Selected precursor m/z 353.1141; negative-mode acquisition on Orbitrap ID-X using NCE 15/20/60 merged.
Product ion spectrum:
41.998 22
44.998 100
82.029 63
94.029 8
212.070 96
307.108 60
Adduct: [M+HCOO]-
Formula: C18H16N2O3
Smiles: Cc1oncc1CNC(=O)c1ccc(Oc2ccccc2)cc1
